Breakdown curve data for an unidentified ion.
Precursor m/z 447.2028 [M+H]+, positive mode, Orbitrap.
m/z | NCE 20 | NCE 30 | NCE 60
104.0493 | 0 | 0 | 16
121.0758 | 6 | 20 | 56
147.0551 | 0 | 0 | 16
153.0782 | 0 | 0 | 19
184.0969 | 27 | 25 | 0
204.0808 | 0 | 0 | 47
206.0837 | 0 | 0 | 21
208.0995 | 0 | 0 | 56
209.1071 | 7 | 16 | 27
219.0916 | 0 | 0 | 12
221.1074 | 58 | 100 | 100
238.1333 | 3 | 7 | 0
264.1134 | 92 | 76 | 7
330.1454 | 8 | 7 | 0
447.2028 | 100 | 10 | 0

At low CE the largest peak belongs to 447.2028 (C25H27N4O4+); by high CE, 221.1074 (C15H13N2+) is largest.
Fragments	264.1134 C16H14N3O+, 221.1074 C15H13N2+, 219.0916 C15H11N2+, 209.1071 C14H13N2+, 208.0995 C14H12N2+, 206.0837 C14H10N2+, 204.0808 C15H10N+, 184.0969 C9H14NO3+
Formula	C25H26N4O4
Smiles	COc1cc(NC(=O)NCC(c2cccnc2)c2c[nH]c3ccccc23)cc(OC)c1OC
Name	1-[2-(1H-INDOL-3-YL)-2-(PYRIDIN-3-YL)ETHYL]-3-(3,4,5-TRIMETHOXYPHENYL)UREA
